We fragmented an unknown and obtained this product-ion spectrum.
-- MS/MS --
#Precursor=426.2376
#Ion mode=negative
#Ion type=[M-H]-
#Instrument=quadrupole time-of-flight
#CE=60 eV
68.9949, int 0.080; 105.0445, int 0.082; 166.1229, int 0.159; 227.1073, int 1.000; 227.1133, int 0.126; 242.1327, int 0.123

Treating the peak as [M-H]- leaves a neutral of 426.2376 + 1.0073 = 427.2449 Da.
Formula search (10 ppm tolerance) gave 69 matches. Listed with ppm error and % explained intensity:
C22H32F3N3O2 +0.5 ppm, 100%
C15H32F3N9S -1.1 ppm, 100%
C15H29F4N9O +4.1 ppm, 100%
C21H38N3O2PS +6.2 ppm, 100%
Candidates C22H32F3N3O2 and C15H32F3N9S explain the spectrum equally; C22H32F3N3O2 is correct (+0.5 ppm, RDBE 7).
Sub-formulas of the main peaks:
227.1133 C12H15F2NO-, loss of C10H16FN2O
166.1229 C10H16NO-, loss of C12H15F3N2O
105.0445 C6H5N2-, loss of C16H26F3NO2
68.9949 CF3-, loss of C21H31N3O2
These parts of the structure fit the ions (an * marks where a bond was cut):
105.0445 *NC(*)c1ccn(C)c1
68.9949 *C(F)(F)F
Taken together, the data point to 4-(2-cyclohexylacetamido)-N-[2,2,2-trifluoro-1-(1-methyl-1H-pyrrol-3-yl)ethyl]cyclohexane-1-carboxamide (C22H32F3N3O2; Cn1ccc(C(NC(=O)C2CCC(NC(=O)CC3CCCCC3)CC2)C(F)(F)F)c1).
